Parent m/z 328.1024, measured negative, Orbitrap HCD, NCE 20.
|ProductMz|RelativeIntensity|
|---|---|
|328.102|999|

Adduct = [M-H]-
Formula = C15H20FNO4S
Rdbe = 6
Smiles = O=C(CCC1CCCOC1)NS(=O)(=O)Cc1cccc(F)c1
